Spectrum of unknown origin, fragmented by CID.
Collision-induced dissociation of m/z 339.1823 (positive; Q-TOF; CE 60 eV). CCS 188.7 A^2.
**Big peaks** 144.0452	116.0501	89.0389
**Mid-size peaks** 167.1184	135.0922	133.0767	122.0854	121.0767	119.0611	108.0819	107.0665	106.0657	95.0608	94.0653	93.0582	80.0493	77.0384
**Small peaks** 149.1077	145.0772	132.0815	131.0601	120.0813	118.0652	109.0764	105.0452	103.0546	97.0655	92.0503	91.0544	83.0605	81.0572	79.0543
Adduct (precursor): [M+H]+. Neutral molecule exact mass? 338.1743. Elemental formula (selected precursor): C19H23N4O2+. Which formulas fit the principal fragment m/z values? 167.1184 C9H15N2O+; 144.0452 C9H6NO+; 122.0854 C7H10N2+; 121.0767 C7H9N2+; 116.0501 C8H6N+; 95.0608 C5H7N2+; 94.0653 C6H8N+; 89.0389 C7H5+. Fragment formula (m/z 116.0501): C8H6N+. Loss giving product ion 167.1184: C10H8N2O. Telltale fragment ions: 77.0384 = phenyl. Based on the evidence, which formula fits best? C19H22N4O2. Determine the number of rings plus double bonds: 11. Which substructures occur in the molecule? amide; nitrile; benzene ring; pyrazole. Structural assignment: Cc1cc(C#N)ccc1C(=O)NCC1CCCOC1c1ccnn1C. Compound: 4-cyano-2-methyl-N-{[(2R,3S)-2-(1-methyl-1H-pyrazol-5-yl)oxan-3-yl]methyl}benzamide.
